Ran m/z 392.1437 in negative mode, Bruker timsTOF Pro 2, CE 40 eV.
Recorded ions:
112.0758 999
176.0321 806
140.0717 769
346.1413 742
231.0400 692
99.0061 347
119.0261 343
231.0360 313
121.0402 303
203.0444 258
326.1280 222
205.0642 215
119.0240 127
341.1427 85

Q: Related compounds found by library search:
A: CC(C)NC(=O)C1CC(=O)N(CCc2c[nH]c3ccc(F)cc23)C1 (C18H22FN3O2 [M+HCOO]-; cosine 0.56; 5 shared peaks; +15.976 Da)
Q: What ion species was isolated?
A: [M+HCOO]-
Q: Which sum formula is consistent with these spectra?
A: C15H20F3N3O3
Q: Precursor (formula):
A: C16H21F3N3O5-
Q: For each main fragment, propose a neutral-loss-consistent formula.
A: 346.1413 C15H19F3N3O3-; 203.0444 C8H6F3N2O-; 140.0717 C7H10NO2-; 121.0402 C6H5N2O-; 119.0240 C6H3N2O-; 112.0758 C6H10NO-; 99.0061 C2H2F3O-
Q: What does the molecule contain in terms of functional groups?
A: alcohol; urea; pyridine; trifluoromethyl
Q: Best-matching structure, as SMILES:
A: O=C(NCc1ccc(OCC(F)(F)F)nc1)NC1CCC(CO)C1
Q: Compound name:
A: 3-[(1S,3R)-3-(hydroxymethyl)cyclopentyl]-1-{[6-(2,2,2-trifluoroethoxy)pyridin-3-yl]methyl}urea
